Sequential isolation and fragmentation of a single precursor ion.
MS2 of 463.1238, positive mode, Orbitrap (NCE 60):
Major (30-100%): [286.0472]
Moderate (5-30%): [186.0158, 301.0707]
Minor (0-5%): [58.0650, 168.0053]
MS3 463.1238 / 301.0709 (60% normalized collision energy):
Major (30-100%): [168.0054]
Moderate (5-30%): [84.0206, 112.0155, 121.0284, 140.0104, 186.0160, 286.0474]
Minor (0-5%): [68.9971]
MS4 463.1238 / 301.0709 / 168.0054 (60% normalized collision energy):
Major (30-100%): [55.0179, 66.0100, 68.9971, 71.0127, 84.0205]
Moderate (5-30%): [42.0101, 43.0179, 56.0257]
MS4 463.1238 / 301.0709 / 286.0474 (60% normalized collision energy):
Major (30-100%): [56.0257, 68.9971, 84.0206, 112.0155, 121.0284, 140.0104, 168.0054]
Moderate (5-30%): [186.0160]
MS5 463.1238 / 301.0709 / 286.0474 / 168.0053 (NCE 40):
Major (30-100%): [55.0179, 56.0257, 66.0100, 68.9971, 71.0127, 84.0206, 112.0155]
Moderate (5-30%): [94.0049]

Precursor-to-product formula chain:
C22H23O11+, minus C6H10O5 gives C16H13O6+, minus CH3 gives C15H10O6+
Adduct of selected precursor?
[M+H]+
Q: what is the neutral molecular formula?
C22H22O11
Biosynthetic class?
Shikimates and Phenylpropanoids; Flavonoids
What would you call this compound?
Homoplantaginin
SMILES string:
COc1c(OC2OC(CO)C(O)C(O)C2O)cc2oc(-c3ccc(O)cc3)cc(=O)c2c1O
